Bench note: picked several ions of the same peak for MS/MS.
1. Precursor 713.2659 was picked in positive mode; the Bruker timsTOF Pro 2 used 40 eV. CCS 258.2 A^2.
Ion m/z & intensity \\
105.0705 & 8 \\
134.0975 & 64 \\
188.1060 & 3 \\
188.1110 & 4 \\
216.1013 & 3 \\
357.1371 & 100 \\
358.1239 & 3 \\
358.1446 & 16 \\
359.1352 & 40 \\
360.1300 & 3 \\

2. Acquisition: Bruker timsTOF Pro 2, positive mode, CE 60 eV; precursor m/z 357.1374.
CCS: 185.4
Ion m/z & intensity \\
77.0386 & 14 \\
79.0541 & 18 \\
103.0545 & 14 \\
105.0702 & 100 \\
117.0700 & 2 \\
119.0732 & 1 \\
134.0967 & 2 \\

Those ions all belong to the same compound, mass 356.1293 from 713.2659 as [2M+H]+, 356.1301 from 357.1374 as [M+H]+.
{"formula": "C20H21ClN2O2", "fragments": "from the [M+H]+ precursor, 105.0702 C8H9+; 103.0545 C8H7+; 79.0541 C6H7+; 77.0386 C6H5+", "name": "N-(3-chloro-2-methylphenyl)-5-oxo-1-(2-phenylethyl)pyrrolidine-3-carboxamide", "smiles": "Cc1c(Cl)cccc1NC(=O)C1CC(=O)N(CCc2ccccc2)C1"}
